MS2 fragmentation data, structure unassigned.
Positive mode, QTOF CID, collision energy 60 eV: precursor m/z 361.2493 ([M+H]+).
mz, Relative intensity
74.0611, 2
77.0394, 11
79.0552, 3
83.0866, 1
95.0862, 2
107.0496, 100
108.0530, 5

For [M+H]+ the neutral molecule weighs 361.2493 - 1.0073 = 360.2420.
Within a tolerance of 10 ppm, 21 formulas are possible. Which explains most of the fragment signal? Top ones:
C21H32N2O3 +2.0 ppm, 100%
C15H33N6O2P +4.9 ppm, 100%
C14H29FN8O2 +6.3 ppm, 100%
C17H28N8O +9.5 ppm, 96%
Rather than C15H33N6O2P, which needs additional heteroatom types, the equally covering C21H32N2O3 is selected (+2.0 ppm, RDBE 7).
Fragment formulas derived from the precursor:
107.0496 C7H7O+, loss of C14H26N2O2; hydroxybenzyl
79.0552 C6H7+, loss of C15H26N2O3
77.0394 C6H5+, loss of C15H28N2O3; phenyl
Observed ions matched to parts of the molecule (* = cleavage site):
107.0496 *Cc1ccc(O*)cc1
79.0552 *c1ccc(*)cc1
77.0394 *c1ccc(*)cc1
The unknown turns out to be 1-{[4-(cyclohexyloxy)phenyl]methyl}-3-(2,2-dimethyloxan-4-yl)urea; its formula is C21H32N2O3 and its SMILES is CC1(C)CC(NC(=O)NCc2ccc(OC3CCCCC3)cc2)CCO1.
